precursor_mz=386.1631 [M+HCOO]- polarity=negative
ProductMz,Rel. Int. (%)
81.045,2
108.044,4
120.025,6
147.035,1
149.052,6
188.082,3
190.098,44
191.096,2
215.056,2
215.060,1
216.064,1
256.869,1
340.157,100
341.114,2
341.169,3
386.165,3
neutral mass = 341.1652
formula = C18H20FN5O
fragments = 340.157 C18H19FN5O-, 190.098 C10H12N3O-, 149.052 C8H6FN2-, 120.025 C7H3FN-, 108.044 C6H6NO-
smiles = C1(NCc2ccc(C#N)c(F)c2)CCC(=O)N(C)C1c1ccnn1C
name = 2-fluoro-4-({[(2R,3R)-1-methyl-2-(1-methyl-1H-pyrazol-5-yl)-6-oxopiperidin-3-yl]amino}methyl)benzonitrile
instrument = Bruker timsTOF Pro 2
collision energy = 20 eV
ccs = 189.8
